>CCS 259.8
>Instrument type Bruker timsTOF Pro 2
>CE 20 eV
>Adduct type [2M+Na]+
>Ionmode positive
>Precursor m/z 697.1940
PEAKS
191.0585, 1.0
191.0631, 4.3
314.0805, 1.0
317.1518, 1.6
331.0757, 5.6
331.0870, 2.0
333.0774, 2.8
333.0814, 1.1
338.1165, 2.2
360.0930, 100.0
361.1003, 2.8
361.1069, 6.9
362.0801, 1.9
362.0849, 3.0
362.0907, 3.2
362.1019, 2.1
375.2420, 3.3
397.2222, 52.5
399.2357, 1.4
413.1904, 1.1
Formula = C14H19N5OS2
Smiles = CCCc1nnc(NC(=O)NC(c2ncc(C)s2)C2CC2)s1
Name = 1-[cyclopropyl(5-methyl-1,3-thiazol-2-yl)methyl]-3-(5-propyl-1,3,4-thiadiazol-2-yl)urea
